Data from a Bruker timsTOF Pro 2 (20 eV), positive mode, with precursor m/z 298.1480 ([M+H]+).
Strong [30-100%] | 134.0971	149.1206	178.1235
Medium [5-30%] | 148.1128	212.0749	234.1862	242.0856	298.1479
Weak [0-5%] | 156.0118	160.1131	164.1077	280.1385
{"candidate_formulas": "C15H21ClFN3 (-0.3 ppm), C10H18F3N5O2 (-1.8 ppm), C15H23NO3S (+2.9 ppm); 19 CHNOPSFCl formulas within 10 ppm", "formula": "C15H23NO3S", "fragments": "242.0856 C11H16NO3S+, 149.1206 C10H15N+, 134.0971 C9H12N+", "neutral_losses": "C4H8 (butene) to 242.0856", "smiles": "CC(C)(C)c1ccc(NS(=O)(=O)CC2CCCO2)cc1"}
